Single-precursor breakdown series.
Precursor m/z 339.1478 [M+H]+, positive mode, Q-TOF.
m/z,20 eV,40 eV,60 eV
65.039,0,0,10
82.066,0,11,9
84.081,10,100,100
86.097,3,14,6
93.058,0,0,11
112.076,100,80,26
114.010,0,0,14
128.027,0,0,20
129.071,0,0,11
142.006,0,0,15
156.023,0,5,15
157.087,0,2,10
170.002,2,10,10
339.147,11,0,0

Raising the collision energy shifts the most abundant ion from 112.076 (C6H10NO+) to 84.081 (C5H10N+).
Peak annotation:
156.023 C7H7ClNO+, 142.006 C6H5ClNO+, 129.071 C10H9+, 128.027 C6H7ClN+, 114.010 C5H5ClN+, 112.076 C6H10NO+, 93.058 C6H7N+, 86.097 C5H12N+
From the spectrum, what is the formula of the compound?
C17H23ClN2O3
Structural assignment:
CN(C(=O)Nc1cc(Cl)ccc1OCC1CCOC1)C1CCC1
Structure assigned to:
1-{5-chloro-2-[(oxolan-3-yl)methoxy]phenyl}-3-cyclobutyl-3-methylurea
